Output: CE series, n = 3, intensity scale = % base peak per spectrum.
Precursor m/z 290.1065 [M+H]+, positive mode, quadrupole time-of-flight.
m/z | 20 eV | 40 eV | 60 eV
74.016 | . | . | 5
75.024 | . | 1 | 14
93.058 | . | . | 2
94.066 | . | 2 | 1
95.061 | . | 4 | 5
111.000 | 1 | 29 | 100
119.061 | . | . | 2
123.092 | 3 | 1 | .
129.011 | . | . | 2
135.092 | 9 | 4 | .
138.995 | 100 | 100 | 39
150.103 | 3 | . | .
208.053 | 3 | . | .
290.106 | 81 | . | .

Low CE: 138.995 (C7H4ClO+) most intense. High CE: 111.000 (C6H4Cl+) most intense.
{"formula": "C15H16ClN3O", "smiles": "Cn1cc(C2CCN(C(=O)c3ccc(Cl)cc3)C2)cn1"}
